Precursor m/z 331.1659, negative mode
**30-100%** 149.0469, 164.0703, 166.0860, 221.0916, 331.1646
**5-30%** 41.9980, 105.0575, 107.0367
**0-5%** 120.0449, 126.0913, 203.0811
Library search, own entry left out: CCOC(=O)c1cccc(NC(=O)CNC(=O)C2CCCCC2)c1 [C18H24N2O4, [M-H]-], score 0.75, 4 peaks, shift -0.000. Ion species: [M-H]-. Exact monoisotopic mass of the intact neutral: 332.1736. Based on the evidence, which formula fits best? C18H24N2O4. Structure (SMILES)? c1cc(NC(=O)CNC(=O)C2CCCCC2)c(C)cc1C(=O)OC. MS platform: Orbitrap ID-X. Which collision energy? NCE 20/30/60 merged.
